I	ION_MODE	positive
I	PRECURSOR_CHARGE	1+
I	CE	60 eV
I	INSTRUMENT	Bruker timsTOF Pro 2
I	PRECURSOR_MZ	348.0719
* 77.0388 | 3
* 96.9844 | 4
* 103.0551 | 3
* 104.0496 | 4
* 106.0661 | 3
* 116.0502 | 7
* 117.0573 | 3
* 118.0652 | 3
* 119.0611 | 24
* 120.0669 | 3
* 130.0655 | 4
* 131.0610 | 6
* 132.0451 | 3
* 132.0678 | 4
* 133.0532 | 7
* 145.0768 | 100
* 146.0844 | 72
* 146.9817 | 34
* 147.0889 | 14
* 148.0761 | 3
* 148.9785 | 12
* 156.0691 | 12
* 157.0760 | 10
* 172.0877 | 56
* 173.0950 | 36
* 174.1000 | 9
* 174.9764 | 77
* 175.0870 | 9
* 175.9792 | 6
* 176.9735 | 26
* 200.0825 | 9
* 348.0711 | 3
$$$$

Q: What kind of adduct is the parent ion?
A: [M+H]+
Q: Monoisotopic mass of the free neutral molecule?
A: 347.0637
Q: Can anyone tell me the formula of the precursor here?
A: C17H13ClF2N3O+
Q: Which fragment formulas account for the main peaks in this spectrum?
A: 200.0825 C11H10N3O+, 174.9764 C7H2ClF2O+, 157.0760 C10H9N2+, 146.9817 C6H2ClF2+, 104.0496 C7H6N+
Q: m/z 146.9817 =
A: C6H2ClF2+
Q: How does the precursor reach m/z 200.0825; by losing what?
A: C6H3ClF2
Q: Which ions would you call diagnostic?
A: 77.0388 = phenyl
Q: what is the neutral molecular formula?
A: C17H12ClF2N3O
Q: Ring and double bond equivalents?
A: 12
Q: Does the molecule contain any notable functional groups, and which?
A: amide, benzene ring, imidazole, aryl fluoride, aryl chloride
Q: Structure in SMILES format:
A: Cn1ccnc1-c1cccc(NC(=O)c2cc(F)c(Cl)cc2F)c1
